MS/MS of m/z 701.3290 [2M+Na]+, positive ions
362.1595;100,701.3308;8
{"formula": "C18H21N5O2", "fragments": "362.1595 C18H21N5NaO2+", "instrument": "Bruker timsTOF Pro 2", "collision_energy": "20 eV", "ccs": "264.8"}
